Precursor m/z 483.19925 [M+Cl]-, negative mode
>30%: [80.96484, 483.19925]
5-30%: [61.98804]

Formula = C21H36O10
Instrument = Orbitrap ID-X
Collision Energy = stepped or merged NCE 20/30/60
